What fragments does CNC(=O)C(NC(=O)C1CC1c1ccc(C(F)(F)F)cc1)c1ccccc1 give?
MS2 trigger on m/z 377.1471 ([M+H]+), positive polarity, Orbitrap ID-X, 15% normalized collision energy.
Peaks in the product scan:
|ProductMz|rel. int.|
|:---|:---|
|106.065|44|
|165.103|2|
|213.054|3|
|318.112|100|
|346.107|36|
|377.149|6|
